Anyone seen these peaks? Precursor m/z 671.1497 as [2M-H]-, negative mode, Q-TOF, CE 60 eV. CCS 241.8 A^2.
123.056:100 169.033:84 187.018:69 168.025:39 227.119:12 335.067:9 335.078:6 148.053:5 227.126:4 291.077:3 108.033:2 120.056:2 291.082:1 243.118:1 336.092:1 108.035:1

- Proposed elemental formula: C15H16N2O5S
- Top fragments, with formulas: 187.018 C6H7N2O3S-, 169.033 C8H9O2S-, 123.056 C6H7N2O-
- Suggested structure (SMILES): Cc1cc(C)c(S(=O)(=O)Nc2ccc(=O)n(C)c2)cc1C(=O)O
- Which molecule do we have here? 2,4-dimethyl-5-[(1-methyl-6-oxo-1,6-dihydropyridin-3-yl)sulfamoyl]benzoic acid
